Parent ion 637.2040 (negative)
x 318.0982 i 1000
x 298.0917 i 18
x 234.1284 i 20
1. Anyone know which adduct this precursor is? [2M-H]-
2. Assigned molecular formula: C14H19F2NO3S
3. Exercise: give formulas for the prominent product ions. 318.0982 C14H18F2NO3S-
4. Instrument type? Bruker timsTOF Pro 2
5. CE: 40 eV
6. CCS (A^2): 236.9
